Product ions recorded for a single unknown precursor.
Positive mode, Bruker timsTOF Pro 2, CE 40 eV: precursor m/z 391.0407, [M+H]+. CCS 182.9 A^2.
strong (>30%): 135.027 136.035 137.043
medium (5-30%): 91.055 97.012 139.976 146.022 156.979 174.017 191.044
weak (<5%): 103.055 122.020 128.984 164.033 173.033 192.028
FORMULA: C15H13F3N2O3S2
SMILES: c1csc2c1C(NC(=O)c1ccc(C(F)(F)F)cn1)CC(C)S2(=O)=O
